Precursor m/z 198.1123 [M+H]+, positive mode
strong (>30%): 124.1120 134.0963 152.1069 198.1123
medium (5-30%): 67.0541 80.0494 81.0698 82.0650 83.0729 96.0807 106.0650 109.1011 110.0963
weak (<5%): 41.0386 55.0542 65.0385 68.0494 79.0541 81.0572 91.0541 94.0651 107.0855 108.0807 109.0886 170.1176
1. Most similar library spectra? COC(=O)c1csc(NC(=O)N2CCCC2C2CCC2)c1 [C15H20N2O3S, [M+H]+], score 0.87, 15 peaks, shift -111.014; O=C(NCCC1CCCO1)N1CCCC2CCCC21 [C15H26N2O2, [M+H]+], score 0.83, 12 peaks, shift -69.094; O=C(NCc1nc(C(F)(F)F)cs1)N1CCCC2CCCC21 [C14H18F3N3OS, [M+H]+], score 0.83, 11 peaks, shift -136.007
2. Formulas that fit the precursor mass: C8H17F2NS (+0.2 ppm), C10H15NO3 (-0.9 ppm), C5H16ClN5O (+3.5 ppm)
3. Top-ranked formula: C10H15NO3
4. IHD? 4
5. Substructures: carboxylic acid; lactam; pyrrolidine
6. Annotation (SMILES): O=C1CCCCC2(C(=O)O)CCCN12
7. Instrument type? Orbitrap ID-X, MSn scans merged into one pseudo-MS2
8. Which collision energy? stepped or merged NCE 20/40/45/60
